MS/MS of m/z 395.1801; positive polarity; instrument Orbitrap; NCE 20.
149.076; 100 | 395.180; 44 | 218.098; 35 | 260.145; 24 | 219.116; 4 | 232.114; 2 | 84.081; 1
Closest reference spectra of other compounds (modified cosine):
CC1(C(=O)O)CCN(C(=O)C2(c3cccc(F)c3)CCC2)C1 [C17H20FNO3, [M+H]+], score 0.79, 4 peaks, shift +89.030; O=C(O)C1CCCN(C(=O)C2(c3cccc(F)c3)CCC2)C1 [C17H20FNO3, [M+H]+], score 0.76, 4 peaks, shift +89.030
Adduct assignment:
[M+H]+
Elemental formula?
C20H27FN2O3S
Annotate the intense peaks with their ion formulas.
260.145 C16H19FNO+; 219.116 C9H19N2O2S+; 218.098 C13H13FNO+; 149.076 C10H10F+
Canonical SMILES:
c1ccc(C2(C(=O)N3CCC(N4CCS(=O)(=O)CC4)CC3)CCC2)cc1F
